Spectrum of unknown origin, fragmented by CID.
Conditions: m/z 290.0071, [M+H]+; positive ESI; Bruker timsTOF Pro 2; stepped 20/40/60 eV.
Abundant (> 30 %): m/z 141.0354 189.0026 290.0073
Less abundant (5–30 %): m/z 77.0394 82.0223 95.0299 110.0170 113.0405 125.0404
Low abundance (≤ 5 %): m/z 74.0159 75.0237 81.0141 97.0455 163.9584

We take [M+H]+, so the intact neutral weighs 290.0071 - 1.0073 = 288.9998 Da.
Candidate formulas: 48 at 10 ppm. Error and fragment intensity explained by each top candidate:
C6H9F2N3O4S2 -1.5 ppm, 100%
C9H8FN3O3S2 +2.5 ppm, 100%
C11H7Cl2F2N3 +4.5 ppm, 100%
C6H6F3N3O5S +6.2 ppm, 100%
While C9H8FN3O3S2 and C11H7Cl2F2N3 explain an equal share of the peaks, the assignment goes to C9H8FN3O3S2 (+2.5 ppm, RDBE 7).
Breaking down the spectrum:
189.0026 C7H6FO3S+, loss of C2H3N3S
125.0404 C7H6FO+, loss of C2H3N3O2S2
113.0405 C6H6FO+, loss of C3H3N3O2S2
95.0299 C6H4F+, loss of C3H5N3O3S2
82.0223 C5H3F+, loss of C4H6N3O3S2
Substructures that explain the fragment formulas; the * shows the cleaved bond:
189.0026 *S(=O)(=O)c1ccc(OC)cc1F
125.0404 *c1ccc(OC)cc1F
113.0405 *Oc1ccc(*)c(F)c1
95.0299 *c1ccc(*)c(F)c1
Annotated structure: 2-fluoro-4-methoxy-N-(1,3,4-thiadiazol-2-yl)benzene-1-sulfonamide (C9H8FN3O3S2), COc1ccc(S(=O)(=O)Nc2nncs2)c(F)c1
